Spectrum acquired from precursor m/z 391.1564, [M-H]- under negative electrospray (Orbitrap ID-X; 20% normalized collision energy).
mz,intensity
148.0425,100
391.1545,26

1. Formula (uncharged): C25H20N4O
2. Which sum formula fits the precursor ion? C25H19N4O-
3. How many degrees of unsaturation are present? 18
